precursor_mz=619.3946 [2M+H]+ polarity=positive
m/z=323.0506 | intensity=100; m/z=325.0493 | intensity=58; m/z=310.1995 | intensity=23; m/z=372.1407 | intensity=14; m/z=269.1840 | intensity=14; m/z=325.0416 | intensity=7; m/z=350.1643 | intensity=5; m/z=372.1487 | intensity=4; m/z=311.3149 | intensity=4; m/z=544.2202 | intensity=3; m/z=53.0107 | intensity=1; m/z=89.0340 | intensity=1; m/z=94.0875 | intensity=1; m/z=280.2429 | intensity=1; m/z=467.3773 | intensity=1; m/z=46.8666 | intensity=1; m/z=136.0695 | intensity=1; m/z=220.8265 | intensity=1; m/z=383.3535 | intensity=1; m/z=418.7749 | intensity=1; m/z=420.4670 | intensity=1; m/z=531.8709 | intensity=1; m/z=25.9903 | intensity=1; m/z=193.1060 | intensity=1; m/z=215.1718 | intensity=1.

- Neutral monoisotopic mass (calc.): 309.1940
- Molecular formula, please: C17H27NO4
- Degrees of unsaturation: 5
- Which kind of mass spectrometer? Bruker timsTOF Pro 2
- Collision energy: 20/40/60 eV combined
- CCS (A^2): 246.2
